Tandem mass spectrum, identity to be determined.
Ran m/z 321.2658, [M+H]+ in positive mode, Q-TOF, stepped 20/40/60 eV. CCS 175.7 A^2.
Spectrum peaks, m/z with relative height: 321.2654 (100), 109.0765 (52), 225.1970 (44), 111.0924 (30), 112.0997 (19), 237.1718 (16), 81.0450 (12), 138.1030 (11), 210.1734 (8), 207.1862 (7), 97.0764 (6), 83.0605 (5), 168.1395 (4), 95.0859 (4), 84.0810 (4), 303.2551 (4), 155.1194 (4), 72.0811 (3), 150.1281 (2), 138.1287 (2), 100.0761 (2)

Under [M+H]+, neutral M equals 321.2658 - 1.0073 = 320.2585 Da.
Only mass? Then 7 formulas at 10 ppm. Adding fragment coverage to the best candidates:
C15H33FN4O2 -0.7 ppm, 12%
C16H37N2O2P -2.3 ppm, 12%
C18H32N4O +2.8 ppm, 99%
C11H29FN10 +7.7 ppm, 33%
Only C18H32N4O explains m/z 168.1395, assigning it to C10H18NO+; C11H29FN10 does not.
Fragment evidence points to C18H32N4O; deviation +2.8 ppm, 5 rings plus double bonds.
Annotated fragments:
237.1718 C12H21N4O+, loss of C6H12
225.1970 C13H25N2O+, loss of C5H8N2
138.1030 C7H12N3+, loss of C11H21NO
112.0997 C6H12N2+, loss of C12H21N2O
111.0924 C6H11N2+, loss of C12H22N2O
109.0765 C6H9N2+, loss of C12H24N2O
81.0450 C4H5N2+, loss of C14H28N2O
Fragments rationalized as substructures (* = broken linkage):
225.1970 *CN1CCN(CC2(O)CCCCC2)CC1C
138.1030 *CN(*)Cc1nccn1CC
111.0924 *Cc1nccn1CC
109.0765 *Cc1nccn1CC
Verdict: 1-({4-[(1-ethyl-1H-imidazol-2-yl)methyl]-3-methylpiperazin-1-yl}methyl)cyclohexan-1-ol, formula C18H32N4O, SMILES CCn1ccnc1CN1CCN(CC2(O)CCCCC2)CC1C.
